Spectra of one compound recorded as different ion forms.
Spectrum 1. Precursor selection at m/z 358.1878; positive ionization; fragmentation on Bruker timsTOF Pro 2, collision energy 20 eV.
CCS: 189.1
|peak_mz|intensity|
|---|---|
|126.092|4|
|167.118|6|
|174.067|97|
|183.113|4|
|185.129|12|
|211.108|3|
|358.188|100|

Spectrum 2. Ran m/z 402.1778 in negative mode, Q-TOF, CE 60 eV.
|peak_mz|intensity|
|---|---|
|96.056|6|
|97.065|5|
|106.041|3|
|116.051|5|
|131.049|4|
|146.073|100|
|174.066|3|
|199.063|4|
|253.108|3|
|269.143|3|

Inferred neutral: 357.1805 from 358.1878 as [M+H]+; 357.1796 from 402.1778 as [M+HCOO]-
Formula: C18H23N5O3
Fragments: from the [M+H]+ precursor, 185.129 C9H17N2O2+; 183.113 C9H15N2O2+; 174.067 C9H8N3O+; 167.118 C9H15N2O+; 126.092 C7H12NO+
Smiles: CNC(=O)C12CCOCC1CN(C(=O)c1cnc3cc(C)nn3c1C)C2
